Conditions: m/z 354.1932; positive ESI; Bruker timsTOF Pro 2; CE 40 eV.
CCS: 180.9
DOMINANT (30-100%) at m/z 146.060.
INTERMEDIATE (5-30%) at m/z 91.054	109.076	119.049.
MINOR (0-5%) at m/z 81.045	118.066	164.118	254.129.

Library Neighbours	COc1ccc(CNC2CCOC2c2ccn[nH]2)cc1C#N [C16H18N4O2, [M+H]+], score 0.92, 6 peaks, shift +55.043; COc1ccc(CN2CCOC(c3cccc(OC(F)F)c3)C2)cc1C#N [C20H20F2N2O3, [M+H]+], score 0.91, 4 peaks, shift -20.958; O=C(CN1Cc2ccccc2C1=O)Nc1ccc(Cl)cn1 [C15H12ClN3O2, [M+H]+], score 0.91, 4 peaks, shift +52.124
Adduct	[M+H]+
Neutral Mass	353.1852
Formula	C19H23N5O2
Precursor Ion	C19H24N5O2+
Fragments	146.060 C9H8NO+, 119.049 C8H7O+, 109.076 C6H9N2+, 91.054 C7H7+
Diagnostic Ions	91.054 = benzyl/tropylium
Name	5-({[2-(1-ethyl-1H-pyrazol-5-yl)-6-oxopiperidin-3-yl]amino}methyl)-2-methoxybenzonitrile
Smiles	CCn1nccc1C1NC(=O)CCC1NCc1ccc(OC)c(C#N)c1
